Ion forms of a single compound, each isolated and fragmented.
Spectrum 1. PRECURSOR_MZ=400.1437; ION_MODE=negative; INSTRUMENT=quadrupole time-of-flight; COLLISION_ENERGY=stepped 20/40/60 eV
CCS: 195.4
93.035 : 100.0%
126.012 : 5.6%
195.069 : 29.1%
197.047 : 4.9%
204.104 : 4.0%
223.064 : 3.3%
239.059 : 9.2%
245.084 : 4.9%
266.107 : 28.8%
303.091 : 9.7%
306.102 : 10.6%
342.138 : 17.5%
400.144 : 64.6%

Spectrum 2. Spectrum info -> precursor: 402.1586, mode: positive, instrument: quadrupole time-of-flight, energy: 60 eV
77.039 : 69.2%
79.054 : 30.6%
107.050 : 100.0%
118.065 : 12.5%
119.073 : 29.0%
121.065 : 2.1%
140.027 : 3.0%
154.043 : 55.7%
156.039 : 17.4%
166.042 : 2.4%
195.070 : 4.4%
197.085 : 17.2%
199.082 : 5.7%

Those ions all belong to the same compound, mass 401.1510 from 400.1437 as [M-H]-, 401.1513 from 402.1586 as [M+H]+.
Candidate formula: C21H24ClN3O3. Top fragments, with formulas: from the [M-H]- precursor, 342.138 C19H21ClN3O-; 306.102 C15H17ClN3O2-; 266.107 C13H17ClN3O-; 195.069 C10H12ClN2-; 93.035 C6H5O-. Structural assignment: CC(NC(=O)COc1ccccc1)C(=O)N1CCN(c2cccc(Cl)c2)CC1.
